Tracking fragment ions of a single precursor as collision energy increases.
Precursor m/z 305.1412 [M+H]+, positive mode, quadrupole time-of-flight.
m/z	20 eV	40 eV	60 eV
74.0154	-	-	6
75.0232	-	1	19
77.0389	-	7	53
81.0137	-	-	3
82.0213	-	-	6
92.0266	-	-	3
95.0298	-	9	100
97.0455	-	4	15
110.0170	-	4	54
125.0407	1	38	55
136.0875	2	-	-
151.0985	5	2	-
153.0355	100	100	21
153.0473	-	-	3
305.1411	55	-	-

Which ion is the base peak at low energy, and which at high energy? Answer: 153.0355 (C8H6FO2+) and 95.0298 (C6H4F+), respectively.
fragments: 153.0355 C8H6FO2+; 125.0407 C7H6FO+; 97.0455 C6H6F+; 95.0298 C6H4F+; 77.0389 C6H5+; 75.0232 C6H3+
formula: C15H17FN4O2
name: 1-(4-fluoro-3-methoxybenzoyl)-2-(1H-1,2,4-triazol-3-yl)piperidine
smiles: C1CCN(C(=O)c2ccc(F)c(OC)c2)C(c2nc[nH]n2)C1
